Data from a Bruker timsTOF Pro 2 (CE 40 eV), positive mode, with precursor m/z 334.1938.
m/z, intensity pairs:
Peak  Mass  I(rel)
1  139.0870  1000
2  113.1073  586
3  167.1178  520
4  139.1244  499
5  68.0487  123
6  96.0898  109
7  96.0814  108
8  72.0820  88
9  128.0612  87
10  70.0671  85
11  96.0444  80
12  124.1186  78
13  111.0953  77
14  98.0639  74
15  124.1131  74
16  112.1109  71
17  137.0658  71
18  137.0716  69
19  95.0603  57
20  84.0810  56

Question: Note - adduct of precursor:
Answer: [M+H]+
Question: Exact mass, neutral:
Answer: 333.1853
Question: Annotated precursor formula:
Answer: C18H25FN3O2+
Question: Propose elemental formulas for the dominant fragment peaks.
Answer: 167.1178 C9H15N2O+; 139.0870 C7H11N2O+; 113.1073 C6H13N2+
Question: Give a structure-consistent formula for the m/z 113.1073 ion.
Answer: C6H13N2+
Question: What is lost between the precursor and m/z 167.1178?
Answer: C9H10FNO
Question: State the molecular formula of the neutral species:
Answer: C18H24FN3O2
Question: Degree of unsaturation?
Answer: 8
Question: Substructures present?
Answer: amide, urea, benzene ring, aryl fluoride
Question: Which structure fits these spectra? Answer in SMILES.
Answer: O=C(NCCc1cccc(F)c1)N1CCCN(C(=O)C2CC2)CC1
